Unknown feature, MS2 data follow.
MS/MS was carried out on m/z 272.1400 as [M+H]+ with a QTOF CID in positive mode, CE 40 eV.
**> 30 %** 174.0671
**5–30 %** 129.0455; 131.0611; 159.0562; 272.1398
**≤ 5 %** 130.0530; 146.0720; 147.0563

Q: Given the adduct [M+H]+, what is the neutral mass? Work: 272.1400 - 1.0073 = 271.1327 Da.
10 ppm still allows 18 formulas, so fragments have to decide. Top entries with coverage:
C15H17N3O2 +2.4 ppm, 100%
C10H18ClN7 +5.5 ppm, 78%
C8H14FN9O +8.1 ppm, 95%
Since C15H17N3O2 explains more fragment intensity than any rival, it was chosen (+2.4 ppm, RDBE 9).
Fragments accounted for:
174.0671 C9H8N3O+, loss of C6H10O
159.0562 C9H7N2O+, loss of C6H11NO
131.0611 C8H7N2+, loss of C7H11NO2
130.0530 C8H6N2+, loss of C7H12NO2
129.0455 C8H5N2+, loss of C7H13NO2
Fragment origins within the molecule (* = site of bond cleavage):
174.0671 *NC(=O)c1cnc2cnccc2c1
159.0562 *C(=O)c1cnc2cnccc2c1
131.0611 *c1cnc2cnccc2c1
130.0530 *c1cnc2cnccc2c1
Assigned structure c1nccc2cc(C(=O)NC3CCC(O)CC3)cnc12; molecular formula C15H17N3O2.
